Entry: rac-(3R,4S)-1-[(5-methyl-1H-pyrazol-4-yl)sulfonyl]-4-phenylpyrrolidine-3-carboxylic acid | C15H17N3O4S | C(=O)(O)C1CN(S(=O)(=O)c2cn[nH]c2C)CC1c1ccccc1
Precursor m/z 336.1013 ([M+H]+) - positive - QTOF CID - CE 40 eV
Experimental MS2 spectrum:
strong (>30%): 145.007 [C4H5N2O2S+] 174.092 [C11H12NO+] 145.065 [C10H9O+]
medium (5-30%): 129.071 [C10H9+] 146.097 [C10H12N+] 117.070 [C9H9+] 127.055 [C10H7+] 144.082 [C10H10N+] 97.040 172.075 [C11H10NO+] 115.056 [C9H7+]
weak (<5%): 82.053 [C4H6N2+] 135.027 154.065 [C11H8N+] 208.044 [C10H10NO2S+] 91.055 [C7H7+]
CCS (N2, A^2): 179.9
